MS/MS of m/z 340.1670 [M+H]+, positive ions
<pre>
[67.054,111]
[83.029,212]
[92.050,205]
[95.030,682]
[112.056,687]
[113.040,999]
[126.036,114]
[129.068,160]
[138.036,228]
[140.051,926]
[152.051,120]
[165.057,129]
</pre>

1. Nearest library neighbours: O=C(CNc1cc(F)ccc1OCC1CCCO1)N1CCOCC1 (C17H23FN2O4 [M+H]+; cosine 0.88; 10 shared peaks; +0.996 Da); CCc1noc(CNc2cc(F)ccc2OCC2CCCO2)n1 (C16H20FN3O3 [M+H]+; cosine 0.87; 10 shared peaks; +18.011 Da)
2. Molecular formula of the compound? C16H22FN3O4
3. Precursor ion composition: C16H23FN3O4+
4. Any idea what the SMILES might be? CCNC(=O)NC(=O)CNc1cc(F)ccc1OCC1CCCO1
5. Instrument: Bruker timsTOF Pro 2
6. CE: 60 eV
7. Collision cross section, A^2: 180.4
